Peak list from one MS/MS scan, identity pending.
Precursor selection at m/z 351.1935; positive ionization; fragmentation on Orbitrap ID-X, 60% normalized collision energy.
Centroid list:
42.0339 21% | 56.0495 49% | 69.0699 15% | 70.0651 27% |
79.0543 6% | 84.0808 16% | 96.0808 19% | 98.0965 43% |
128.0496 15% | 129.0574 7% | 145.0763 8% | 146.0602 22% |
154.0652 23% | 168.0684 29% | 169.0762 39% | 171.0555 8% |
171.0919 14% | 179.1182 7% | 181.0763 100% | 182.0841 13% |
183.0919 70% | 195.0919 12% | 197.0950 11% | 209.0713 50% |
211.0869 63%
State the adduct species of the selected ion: [M+H]+
Neutral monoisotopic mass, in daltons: 350.1855
Composition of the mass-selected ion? C19H23N6O+
Note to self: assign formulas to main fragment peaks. 98.0965 C6H12N+; 96.0808 C6H10N+; 70.0651 C4H8N+; 56.0495 C3H6N+; 42.0339 C2H4N+
Interpret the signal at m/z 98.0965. C6H12N+
Mass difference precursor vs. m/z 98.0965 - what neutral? C13H11N5O
Which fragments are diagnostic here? 70.0651 = pyrrolinium (proline/pyrrolidine immonium)
Anyone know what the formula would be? C19H22N6O
Number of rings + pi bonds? 12
Functional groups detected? amide, primary amine, benzene ring, pyridine, pyrrolidine
Q: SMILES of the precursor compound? Cc1c(C(=O)N2CCC(C)(CN)C2)nnn1-c1ccc2ncccc2c1
